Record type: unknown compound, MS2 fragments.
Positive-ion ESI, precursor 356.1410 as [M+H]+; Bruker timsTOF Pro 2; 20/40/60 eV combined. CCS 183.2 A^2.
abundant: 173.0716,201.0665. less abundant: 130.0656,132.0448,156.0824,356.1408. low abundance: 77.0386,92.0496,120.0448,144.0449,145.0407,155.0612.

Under [M+H]+, neutral M equals 356.1410 - 1.0073 = 355.1337 Da.
Elemental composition C19H18FN3O3 (+1.4 ppm, RDBE 12), picked from 72 formulas within 10 ppm.
Observed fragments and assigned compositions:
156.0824 C8H11FNO+, loss of C11H8N2O2
132.0448 C8H6NO+, loss of C11H13FN2O2
130.0656 C9H8N+, loss of C10H11FN2O3
Which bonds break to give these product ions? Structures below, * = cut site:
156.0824 *NCCOc1ccccc1F
132.0448 *NCCOc1ccccc1*
Final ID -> O=C(CCc1nc2ccccc2c(=O)[nH]1)NCCOc1ccccc1F | C19H18FN3O3
